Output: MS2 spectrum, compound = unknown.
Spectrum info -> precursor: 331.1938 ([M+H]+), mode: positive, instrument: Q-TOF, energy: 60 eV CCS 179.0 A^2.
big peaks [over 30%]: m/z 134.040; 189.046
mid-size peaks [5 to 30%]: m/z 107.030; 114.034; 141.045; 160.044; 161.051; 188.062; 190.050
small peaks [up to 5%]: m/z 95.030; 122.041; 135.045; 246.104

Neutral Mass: 330.1856
Precursor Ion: C18H24FN4O+
Fragments: 246.104 C13H13FN3O+, 189.046 C10H6FN2O+, 188.062 C10H7FN3+, 161.051 C9H6FN2+, 160.044 C9H5FN2+, 141.045 C9H5N2+, 95.030 C6H4F+
Formula: C18H23FN4O
Rdbe: 9
Groups: amide, tertiary amine, benzene ring, piperazine, pyrazole, aryl fluoride
Smiles: CC(C)C1CN(C(=O)c2ccn(-c3ccccc3F)n2)CCN1C
